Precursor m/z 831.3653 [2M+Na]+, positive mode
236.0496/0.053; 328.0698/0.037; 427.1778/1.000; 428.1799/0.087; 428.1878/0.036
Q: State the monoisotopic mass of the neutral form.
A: 404.1882
Q: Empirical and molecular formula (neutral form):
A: C20H28N4O3S
Q: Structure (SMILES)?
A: CN1CCC(Oc2ccc(CNS(=O)(=O)c3cn4c(n3)CCCC4)cc2)CC1
Q: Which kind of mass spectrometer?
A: Bruker timsTOF Pro 2
Q: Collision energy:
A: 60 eV
Q: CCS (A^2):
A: 286.7
